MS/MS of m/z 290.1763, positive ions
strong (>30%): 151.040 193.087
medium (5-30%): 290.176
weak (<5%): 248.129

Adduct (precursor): [M+H-CH3OH]+
Exact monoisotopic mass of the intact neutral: 321.1940
Possible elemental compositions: C18H27NO4 (+3.8 ppm), C16H29F2NOS (+4.5 ppm), C11H24FN7O3 (+8.6 ppm), C15H29ClFN3O (-9.6 ppm); 17 CHNOPSFCl formulas within 10 ppm
What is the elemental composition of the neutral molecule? C18H27NO4
What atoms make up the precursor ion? C17H24NO3+
Formula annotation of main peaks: 193.087 C11H13O3+; 151.040 C8H7O3+
In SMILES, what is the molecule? C1CC1C(C)(CNC(=O)c1ccc(OC(C)C)c(OC)c1)OC
MS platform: Bruker timsTOF Pro 2
Which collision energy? 20 eV
